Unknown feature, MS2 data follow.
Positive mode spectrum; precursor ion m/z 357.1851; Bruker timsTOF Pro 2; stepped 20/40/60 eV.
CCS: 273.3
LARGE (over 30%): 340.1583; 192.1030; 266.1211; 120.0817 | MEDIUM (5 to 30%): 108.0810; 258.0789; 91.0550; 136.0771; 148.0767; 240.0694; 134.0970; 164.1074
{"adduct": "[M+NH4]+", "precursor_ion": "C17H29N2O4S+", "neutral_losses": "H3N (ammonia from the adduct) to 340.1583", "diagnostic_ions": "91.0550 = benzyl/tropylium", "formula": "C17H25NO4S", "rdbe": "6", "smiles": "c1cc(CS(=O)(=O)C2CCCCC2)cc(NC(=O)COCC)c1", "name": "N-{3-[(cyclohexanesulfonyl)methyl]phenyl}-2-ethoxyacetamide"}
